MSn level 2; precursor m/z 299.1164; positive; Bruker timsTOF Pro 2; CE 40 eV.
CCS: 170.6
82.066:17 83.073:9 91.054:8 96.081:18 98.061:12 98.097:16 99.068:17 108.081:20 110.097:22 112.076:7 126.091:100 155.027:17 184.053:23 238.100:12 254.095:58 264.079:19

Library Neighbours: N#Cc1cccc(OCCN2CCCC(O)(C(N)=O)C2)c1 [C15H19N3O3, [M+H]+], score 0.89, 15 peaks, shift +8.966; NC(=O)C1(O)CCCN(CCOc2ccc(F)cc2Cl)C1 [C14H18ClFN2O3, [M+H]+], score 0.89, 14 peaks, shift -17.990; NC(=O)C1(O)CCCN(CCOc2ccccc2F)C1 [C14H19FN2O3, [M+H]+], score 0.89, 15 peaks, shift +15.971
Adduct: [M+H]+
Candidate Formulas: C13H11FN8 (+0.2 ppm), C14H19ClN2O3 (+2.4 ppm), C9H19FN4O4S (-6.6 ppm), C14H19ClF4 (-6.8 ppm), C9H16F6N2O2 (-8.3 ppm); 38 CHNOPSFCl formulas within 10 ppm
Formula: C14H19ClN2O3
Smiles: NC(=O)C1(O)CCCN(CCOc2cccc(Cl)c2)C1
Name: 1-[2-(3-chlorophenoxy)ethyl]-3-hydroxypiperidine-3-carboxamide
